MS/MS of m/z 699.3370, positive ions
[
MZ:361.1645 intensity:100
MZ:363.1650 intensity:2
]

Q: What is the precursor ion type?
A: [2M+Na]+
Q: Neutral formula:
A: C19H22N4O2
Q: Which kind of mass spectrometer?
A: Bruker timsTOF Pro 2
Q: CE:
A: 20 eV
Q: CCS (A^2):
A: 252.2
